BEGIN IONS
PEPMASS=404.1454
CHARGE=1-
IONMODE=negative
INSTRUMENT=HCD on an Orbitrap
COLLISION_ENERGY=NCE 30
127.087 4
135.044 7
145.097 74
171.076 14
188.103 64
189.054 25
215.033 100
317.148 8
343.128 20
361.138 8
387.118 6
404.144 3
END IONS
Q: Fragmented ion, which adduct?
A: [M-H]-
Q: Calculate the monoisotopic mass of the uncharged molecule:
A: 405.1536
Q: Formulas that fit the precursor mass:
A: C18H18F3N7O (+0.5 ppm), C16H23N9S2 (+2.2 ppm), C19H23N3O7 (-2.3 ppm); 67 CHNOPSFCl formulas within 5 ppm
Q: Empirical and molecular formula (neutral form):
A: C19H23N3O7
Q: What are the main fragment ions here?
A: 343.128 C18H19N2O5-, 317.148 C17H21N2O4-, 188.103 C7H14N3O3-, 171.076 C7H11N2O3-, 145.097 C6H13N2O2-
Q: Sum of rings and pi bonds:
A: 10
Q: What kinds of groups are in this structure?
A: carboxylic acid; amide; phenol; urea; benzene ring
Q: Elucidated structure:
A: Cc1c(CC(=O)NC(CCCCNC(N)=O)C(=O)O)c(=O)oc2cc(O)ccc12
Q: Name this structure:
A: EiM07-28582
